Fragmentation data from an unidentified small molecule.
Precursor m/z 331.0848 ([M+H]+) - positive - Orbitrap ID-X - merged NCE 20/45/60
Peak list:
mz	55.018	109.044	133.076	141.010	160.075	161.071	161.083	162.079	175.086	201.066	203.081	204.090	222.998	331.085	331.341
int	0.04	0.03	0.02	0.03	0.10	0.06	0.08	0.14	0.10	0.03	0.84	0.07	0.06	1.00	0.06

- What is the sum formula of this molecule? C17H15ClN2O3
- Substructure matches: amide; lactam; benzene ring; aryl chloride
- SMILES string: C(Oc1ccc(Cl)cc1)C(=O)Nc1ccc2c(c1)CCC(=O)N2
- Annotated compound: 2-(4-chlorophenoxy)-N-(2-oxo-1,2,3,4-tetrahydroquinolin-6-yl)acetamide
